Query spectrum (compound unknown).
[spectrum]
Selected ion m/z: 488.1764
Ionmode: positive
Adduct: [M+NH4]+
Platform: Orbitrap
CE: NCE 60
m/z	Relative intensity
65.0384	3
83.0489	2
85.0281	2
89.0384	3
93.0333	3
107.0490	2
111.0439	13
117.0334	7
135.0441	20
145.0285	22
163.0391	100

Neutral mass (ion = [M+NH4]+): 488.1764 - 18.0338 = 470.1426 Da.
Of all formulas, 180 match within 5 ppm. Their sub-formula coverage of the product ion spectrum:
C24H29Cl2FO4 -0.3 ppm, 100%
C21H26O12 +0.3 ppm, 100%
C16H23N8O7P -0.3 ppm, 100%
C17H23ClN8O6 -0.7 ppm, 100%
Tie-break: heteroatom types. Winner C21H26O12 (+0.3 ppm, RDBE 9); runner-up C24H29Cl2FO4 needs more element kinds.
Going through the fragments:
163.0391 C9H7O3+, loss of C12H23NO9; caffeoyl acylium
145.0285 C9H5O2+, loss of C12H25NO10
135.0441 C8H7O2+, loss of C13H23NO10
117.0334 C8H5O+, loss of C13H25NO11
111.0439 C6H7O2+, loss of C15H23NO10
Suggested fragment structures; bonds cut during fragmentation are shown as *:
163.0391 *C(=O)C=Cc1ccc(O)c(O)c1
135.0441 *C=Cc1ccc(O)c(O)c1
111.0439 *c1ccc(O)c(O)c1
So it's c1(O)cc(C=CC(=O)OC2C(O)C=CC(OC3OC(CO)C(O)C(O)C3O)C2O)ccc1O, which fits C21H26O12.
What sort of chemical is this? Hydroxycinnamic acids and derivatives
